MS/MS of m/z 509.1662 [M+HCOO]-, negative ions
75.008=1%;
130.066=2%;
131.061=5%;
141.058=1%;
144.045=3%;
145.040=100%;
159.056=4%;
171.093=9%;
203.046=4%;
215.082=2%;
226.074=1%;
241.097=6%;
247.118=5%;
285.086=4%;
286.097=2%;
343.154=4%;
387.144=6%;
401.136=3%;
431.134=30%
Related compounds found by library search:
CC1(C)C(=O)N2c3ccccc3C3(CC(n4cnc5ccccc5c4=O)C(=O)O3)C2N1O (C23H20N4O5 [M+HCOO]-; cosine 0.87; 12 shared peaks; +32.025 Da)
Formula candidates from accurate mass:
C16H31ClF2N4O5S (+1.8 ppm), C15H31F2N4O6PS (+2.2 ppm), C24H24N4O6 (-3.4 ppm), C23H30FN2O3PS (-4.1 ppm), C16H24F3N8O3P (+4.1 ppm); 138 CHNOPSFCl formulas within 5 ppm
Which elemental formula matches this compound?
C24H24N4O6
Can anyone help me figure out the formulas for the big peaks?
431.134 C23H19N4O5-; 171.093 C11H11N2-; 145.040 C8H5N2O-
Class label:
Amino acids, peptides, and analogues
Translate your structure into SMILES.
COC(=O)C(CC1(O)c2ccccc2N2C(=O)C(C)(C)N(O)C21)n1cnc2ccccc2c1=O
Common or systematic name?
Tryptoquivaline R
Instrument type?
Orbitrap ID-X
Which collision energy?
stepped or merged NCE 15/20/60
